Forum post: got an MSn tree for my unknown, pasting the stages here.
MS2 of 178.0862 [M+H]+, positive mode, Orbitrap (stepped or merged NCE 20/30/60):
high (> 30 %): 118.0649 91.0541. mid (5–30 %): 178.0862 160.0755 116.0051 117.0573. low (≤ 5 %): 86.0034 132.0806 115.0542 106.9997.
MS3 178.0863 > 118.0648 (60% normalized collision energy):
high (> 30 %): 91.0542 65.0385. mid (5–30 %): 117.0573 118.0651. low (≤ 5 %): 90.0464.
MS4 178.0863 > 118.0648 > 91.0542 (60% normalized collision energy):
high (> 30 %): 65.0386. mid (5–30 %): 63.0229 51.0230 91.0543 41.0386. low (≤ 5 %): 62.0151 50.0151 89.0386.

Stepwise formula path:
C10H12NO2+ -(C2H4O2)-> C8H8N+ -(CHN)-> C7H7+
Question: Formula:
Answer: C10H11NO2
Question: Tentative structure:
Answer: O=C(O)CC1CNc2ccccc21
